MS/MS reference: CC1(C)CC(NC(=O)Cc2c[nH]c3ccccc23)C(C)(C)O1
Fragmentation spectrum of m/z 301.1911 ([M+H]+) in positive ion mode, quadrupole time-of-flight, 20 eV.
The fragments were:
-----
86.097 [0.03] "C5H12N+"
109.102 [0.26] "C8H13+"
126.128 [0.53] "C8H16N+"
127.112 [0.02] "C8H15O+"
130.066 [0.29] "C9H8N+"
146.061 [0.02]
158.061 [0.04] "C10H8NO+"
175.087 [0.37] "C10H11N2O+"
187.087 [0.11] "C11H11N2O+"
199.123 [0.07] "C13H15N2+"
227.118 [0.21] "C14H15N2O+"
245.129 [0.04] "C14H17N2O2+"
283.181 [1.00] "C18H23N2O+"
301.192 [0.88] "C18H25N2O2+"
-----
